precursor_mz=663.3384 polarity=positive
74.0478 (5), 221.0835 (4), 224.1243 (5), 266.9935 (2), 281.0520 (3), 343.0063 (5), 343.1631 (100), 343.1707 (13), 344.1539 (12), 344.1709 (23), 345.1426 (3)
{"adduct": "[2M+Na]+", "formula": "C17H24N2O4", "fragments": "343.1631 C17H24N2NaO4+", "groups": "amide, piperidine, furan", "smiles": "CCc1ccoc1C(=O)N1CCC(C2CCC(C(N)=O)O2)CC1", "name": "(2R,5S)-5-[1-(3-ethylfuran-2-carbonyl)piperidin-4-yl]oxolane-2-carboxamide", "instrument": "Bruker timsTOF Pro 2", "collision_energy": "40 eV"}
